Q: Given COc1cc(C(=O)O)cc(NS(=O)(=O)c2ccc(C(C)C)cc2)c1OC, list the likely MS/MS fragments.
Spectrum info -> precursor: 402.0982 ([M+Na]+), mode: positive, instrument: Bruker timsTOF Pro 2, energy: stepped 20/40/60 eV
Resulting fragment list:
INTENSE	219.051 / 402.100 / 204.028
MODERATE	358.109
FAINT	175.061
